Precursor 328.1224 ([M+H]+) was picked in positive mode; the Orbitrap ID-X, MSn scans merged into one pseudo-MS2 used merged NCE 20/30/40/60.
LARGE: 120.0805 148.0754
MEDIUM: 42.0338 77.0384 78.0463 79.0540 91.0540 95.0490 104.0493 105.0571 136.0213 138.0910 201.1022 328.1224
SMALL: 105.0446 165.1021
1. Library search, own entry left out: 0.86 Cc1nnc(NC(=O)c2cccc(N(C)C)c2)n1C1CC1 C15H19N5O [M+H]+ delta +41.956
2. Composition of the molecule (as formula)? C16H17N5OS
3. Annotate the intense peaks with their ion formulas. 148.0754 C9H10NO+; 120.0805 C8H10N+; 105.0571 C7H7N+; 104.0493 C7H6N+; 79.0540 C6H7+
4. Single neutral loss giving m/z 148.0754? C7H8N4S
5. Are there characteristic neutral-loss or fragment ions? 77.0384 = phenyl
6. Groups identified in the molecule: amide; aniline nitrogen; benzene ring; thiophene
7. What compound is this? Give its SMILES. CN(C)c1cccc(C(=O)NCc2cn(-c3ccsc3)nn2)c1
